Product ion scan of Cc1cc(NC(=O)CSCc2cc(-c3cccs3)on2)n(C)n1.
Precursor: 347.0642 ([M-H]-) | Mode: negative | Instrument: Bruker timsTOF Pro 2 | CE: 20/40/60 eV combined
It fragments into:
95.0482 18
108.0556 2
110.0720 100
150.0021 22
152.0831 6
184.0546 27
189.0782 3
210.0047 6
347.0640 25
Ion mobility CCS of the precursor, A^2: 176.4
